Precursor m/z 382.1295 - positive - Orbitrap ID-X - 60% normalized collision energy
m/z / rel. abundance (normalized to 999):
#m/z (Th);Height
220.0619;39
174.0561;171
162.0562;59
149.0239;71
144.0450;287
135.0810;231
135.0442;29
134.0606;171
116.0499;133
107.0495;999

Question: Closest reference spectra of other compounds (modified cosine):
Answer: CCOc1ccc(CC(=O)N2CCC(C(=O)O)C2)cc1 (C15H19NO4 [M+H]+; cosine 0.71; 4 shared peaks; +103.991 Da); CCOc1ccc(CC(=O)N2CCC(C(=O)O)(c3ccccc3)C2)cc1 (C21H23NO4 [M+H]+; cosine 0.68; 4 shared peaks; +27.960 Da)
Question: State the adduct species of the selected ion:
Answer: [M+H]+
Question: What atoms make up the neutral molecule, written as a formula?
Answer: C21H19NO6
Question: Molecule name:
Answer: isopropyl 4-{[(8-methoxy-2-oxo-2H-chromen-3-yl)carbonyl]amino}benzoate
Question: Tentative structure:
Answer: COc1cccc2cc(C(=O)Nc3ccc(C(=O)OC(C)C)cc3)c(=O)oc12
